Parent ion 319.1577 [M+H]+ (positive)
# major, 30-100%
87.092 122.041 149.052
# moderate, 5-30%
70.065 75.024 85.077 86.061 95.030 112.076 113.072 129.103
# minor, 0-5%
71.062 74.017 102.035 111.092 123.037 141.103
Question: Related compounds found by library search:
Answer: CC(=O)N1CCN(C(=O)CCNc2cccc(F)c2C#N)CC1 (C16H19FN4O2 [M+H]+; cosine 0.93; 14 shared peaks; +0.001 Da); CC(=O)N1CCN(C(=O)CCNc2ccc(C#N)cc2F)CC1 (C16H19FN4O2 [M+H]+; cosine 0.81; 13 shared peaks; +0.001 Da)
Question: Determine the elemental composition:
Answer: C16H19FN4O2
Question: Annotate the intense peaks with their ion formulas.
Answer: 149.052 C8H6FN2+; 122.041 C7H5FN+; 113.072 C5H9N2O+; 112.076 C6H10NO+; 95.030 C6H4F+; 87.092 C4H11N2+; 86.061 C4H8NO+; 70.065 C4H8N+
Question: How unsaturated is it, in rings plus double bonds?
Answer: 9
Question: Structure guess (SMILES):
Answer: CC(=O)N1CCN(C(=O)CCNc2ccc(F)cc2C#N)CC1
Question: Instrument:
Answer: Bruker timsTOF Pro 2
Question: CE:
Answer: 60 eV
